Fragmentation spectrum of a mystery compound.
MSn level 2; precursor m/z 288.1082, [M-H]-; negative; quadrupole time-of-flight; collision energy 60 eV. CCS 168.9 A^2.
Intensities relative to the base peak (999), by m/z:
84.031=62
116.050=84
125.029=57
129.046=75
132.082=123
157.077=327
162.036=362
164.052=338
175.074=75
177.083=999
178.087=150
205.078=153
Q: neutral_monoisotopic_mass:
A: 289.1150
Q: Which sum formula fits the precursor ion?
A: C11H13F3N5O-
Q: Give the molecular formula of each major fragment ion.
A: 175.074 C9H10F3-, 132.082 C9H10N-, 84.031 CH2N5-
Q: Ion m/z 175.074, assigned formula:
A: C9H10F3-
Q: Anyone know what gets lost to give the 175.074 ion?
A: C2H3N5O
Q: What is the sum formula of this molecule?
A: C11H14F3N5O
Q: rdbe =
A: 6
Q: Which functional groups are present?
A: amide, trifluoromethyl
Q: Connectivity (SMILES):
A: C(F)(F)(F)C1C2CCC(CC2)C1C(=O)Nc1nnn[nH]1
